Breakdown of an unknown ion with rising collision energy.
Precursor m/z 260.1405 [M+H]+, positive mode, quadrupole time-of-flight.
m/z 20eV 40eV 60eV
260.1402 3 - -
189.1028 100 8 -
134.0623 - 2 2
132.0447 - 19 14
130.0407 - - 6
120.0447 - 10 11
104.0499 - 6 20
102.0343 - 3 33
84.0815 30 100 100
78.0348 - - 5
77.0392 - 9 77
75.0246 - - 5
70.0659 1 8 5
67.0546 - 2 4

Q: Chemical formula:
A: C14H17N3O2
Q: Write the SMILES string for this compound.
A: CC(NC1CC1)C(=O)NCc1noc2ccccc12
